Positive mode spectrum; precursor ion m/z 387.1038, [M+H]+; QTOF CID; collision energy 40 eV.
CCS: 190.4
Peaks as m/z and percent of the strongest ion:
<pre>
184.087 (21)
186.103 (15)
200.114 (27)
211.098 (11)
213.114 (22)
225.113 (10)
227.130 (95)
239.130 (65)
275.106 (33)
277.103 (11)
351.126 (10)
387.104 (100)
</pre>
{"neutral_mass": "386.0968", "formula": "C19H19ClN4OS", "name": "2-(5-chlorothiophen-2-yl)-4-[5,6-dimethyl-2-(pyridin-3-yl)pyrimidin-4-yl]morpholine", "smiles": "Cc1nc(-c2cccnc2)nc(N2CCOC(c3ccc(Cl)s3)C2)c1C"}
